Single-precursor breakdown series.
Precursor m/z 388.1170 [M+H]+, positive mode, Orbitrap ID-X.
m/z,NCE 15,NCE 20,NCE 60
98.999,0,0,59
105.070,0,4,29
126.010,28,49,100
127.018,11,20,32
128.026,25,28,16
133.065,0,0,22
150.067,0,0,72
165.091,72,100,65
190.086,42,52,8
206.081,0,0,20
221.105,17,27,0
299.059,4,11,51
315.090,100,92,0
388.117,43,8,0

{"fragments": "206.081 C11H12NO3+, 190.086 C11H12NO2+, 165.091 C10H13O2+, 133.065 C9H9O+, 105.070 C8H9+", "formula": "C18H18ClN5O3", "smiles": "COc1ccc(CCNC(=O)c2nnn(-c3ccc(Cl)cc3)n2)cc1OC"}
